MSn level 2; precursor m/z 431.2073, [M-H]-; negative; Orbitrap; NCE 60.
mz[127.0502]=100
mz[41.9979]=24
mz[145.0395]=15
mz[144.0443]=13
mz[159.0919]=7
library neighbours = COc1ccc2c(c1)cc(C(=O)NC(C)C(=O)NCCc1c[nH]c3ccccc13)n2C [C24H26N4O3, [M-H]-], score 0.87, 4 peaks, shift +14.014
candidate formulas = C16H35F2N4O3PS (+2.4 ppm), C17H38ClN2O6P (-2.4 ppm), C19H32F4O6 (+2.5 ppm), C25H28N4O3 (-3.6 ppm), C21H32N6S2 (+3.7 ppm); 63 CHNOPSFCl formulas within 5 ppm
formula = C25H28N4O3
fragments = 159.0919 C10H11N2-, 127.0502 C5H7N2O2-, 41.9979 CNO-
smiles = CCC(NC(=O)c1cc2cc(OC)ccc2n1C)C(=O)NCCc1c[nH]c2ccccc12
